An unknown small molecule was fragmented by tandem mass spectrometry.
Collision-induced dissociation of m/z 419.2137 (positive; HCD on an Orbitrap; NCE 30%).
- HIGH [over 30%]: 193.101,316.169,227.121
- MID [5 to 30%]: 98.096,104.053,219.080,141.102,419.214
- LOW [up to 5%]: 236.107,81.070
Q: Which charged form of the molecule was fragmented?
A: [M+H]+
Q: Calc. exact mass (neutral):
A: 418.2072
Q: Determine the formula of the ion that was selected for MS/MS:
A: C18H35N4O3S2+
Q: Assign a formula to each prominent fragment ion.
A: 316.169 C14H26N3O3S+; 227.121 C11H19N2OS+; 193.101 C7H17N2O2S+; 104.053 C4H10NS+; 98.096 C6H12N+
Q: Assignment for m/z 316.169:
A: C14H26N3O3S+
Q: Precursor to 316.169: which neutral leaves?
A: C4H9NS
Q: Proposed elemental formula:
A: C18H34N4O3S2
Q: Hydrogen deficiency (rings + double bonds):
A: 4
Q: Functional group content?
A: tertiary amine, sulfonamide, urea, thioether, piperidine
Q: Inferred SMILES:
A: CS(=O)(=O)NCC1CCCCN1C(=O)NCC1(N2CCSCC2)CCCC1
